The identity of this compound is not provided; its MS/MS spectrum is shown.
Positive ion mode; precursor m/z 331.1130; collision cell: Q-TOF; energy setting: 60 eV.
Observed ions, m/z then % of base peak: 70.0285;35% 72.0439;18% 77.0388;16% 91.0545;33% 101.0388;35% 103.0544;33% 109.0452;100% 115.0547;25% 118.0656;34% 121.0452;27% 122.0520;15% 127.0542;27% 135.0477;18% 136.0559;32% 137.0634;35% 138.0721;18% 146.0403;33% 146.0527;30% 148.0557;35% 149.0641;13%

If [M+H]+ is correct, the neutral compound is 331.1130 - 1.0073 = 330.1057 Da.
Of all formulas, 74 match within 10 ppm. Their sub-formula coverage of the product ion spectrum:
C12H13F3N6O2 +1.6 ppm, 100%
C15H15FN6S -1.7 ppm, 100%
C14H19FN2O4S +2.3 ppm, 100%
Fragments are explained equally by C14H19FN2O4S and C12H13F3N6O2; identified formula C14H19FN2O4S (+2.3 ppm, RDBE 6).
So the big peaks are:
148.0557 C9H7FN+, loss of C5H13NO4S
118.0656 C8H8N+, loss of C6H12FNO4S
109.0452 C7H6F+, loss of C7H14N2O4S; fluorobenzyl
101.0388 C8H5+, loss of C6H15FN2O4S
70.0285 C3H4NO+, loss of C11H16FNO3S
Interpreted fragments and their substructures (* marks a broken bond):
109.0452 *C(*)c1cccc(F)c1
70.0285 *CCNC(*)=O
The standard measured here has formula C14H19FN2O4S and structure C(CNC(=O)N1CCOC(c2cccc(F)c2)C1)S(C)(=O)=O.
